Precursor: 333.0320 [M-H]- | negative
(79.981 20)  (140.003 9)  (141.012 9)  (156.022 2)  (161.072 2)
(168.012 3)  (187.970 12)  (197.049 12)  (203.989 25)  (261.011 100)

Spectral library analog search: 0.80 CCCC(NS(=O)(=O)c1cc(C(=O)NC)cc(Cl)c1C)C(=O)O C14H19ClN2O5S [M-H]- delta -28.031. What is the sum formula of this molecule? C12H15ClN2O5S. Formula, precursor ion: C12H14ClN2O5S-. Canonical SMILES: CNC(=O)c1cc(Cl)c(C)c(S(=O)(=O)NCCC(=O)O)c1. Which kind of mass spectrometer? Bruker timsTOF Pro 2. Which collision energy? 40 eV. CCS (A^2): 166.2.
